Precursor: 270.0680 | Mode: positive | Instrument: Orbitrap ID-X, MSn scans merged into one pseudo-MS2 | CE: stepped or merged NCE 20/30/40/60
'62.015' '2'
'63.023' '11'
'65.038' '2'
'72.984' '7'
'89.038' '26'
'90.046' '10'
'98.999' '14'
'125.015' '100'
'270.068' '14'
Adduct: [M+H]+
Formula: C16H12ClNO
Fragments: 125.015 C7H6Cl+, 90.046 C7H6+, 89.038 C7H5+
Diagnostic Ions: 125.015 = chlorobenzyl
Class: Organoheterocyclic compounds > Indoles and derivatives > N-alkylindoles
Name: Oncrasin-1
Smiles: O=Cc1cn(Cc2ccc(Cl)cc2)c2ccccc12
